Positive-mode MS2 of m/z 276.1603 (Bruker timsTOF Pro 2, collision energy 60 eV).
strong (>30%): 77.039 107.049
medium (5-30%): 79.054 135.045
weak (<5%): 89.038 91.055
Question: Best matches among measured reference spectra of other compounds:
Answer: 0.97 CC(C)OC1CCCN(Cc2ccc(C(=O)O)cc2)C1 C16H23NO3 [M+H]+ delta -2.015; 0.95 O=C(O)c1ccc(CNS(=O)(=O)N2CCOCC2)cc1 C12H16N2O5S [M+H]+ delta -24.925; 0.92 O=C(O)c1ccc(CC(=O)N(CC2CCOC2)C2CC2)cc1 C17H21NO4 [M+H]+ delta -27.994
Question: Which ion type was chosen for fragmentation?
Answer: [M+H]+
Question: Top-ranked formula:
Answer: C16H21NO3
Question: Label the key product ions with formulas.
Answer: 135.045 C8H7O2+; 107.049 C7H7O+; 77.039 C6H5+
Question: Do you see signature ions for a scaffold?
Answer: 77.039 = phenyl
Question: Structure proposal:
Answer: C1(CCC(=O)N(C)Cc2ccc(C(=O)O)cc2)CCC1
